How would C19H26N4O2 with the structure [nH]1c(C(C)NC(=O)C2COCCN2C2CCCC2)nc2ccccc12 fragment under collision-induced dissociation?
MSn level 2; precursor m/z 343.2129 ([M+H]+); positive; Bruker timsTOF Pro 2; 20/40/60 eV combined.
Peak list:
86.060 340 C4H8NO+
145.076 175 C9H9N2+
154.123 999 C9H16NO+
162.103 28 C9H12N3+
275.151 29 C14H19N4O2+
343.213 404 C19H27N4O2+
CCS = 184.5
